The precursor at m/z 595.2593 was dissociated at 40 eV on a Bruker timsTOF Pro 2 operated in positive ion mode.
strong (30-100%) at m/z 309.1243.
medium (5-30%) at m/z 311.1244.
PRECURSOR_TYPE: [2M+Na]+. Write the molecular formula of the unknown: C13H22N2O3S. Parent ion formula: C26H44N4NaO6S2+.
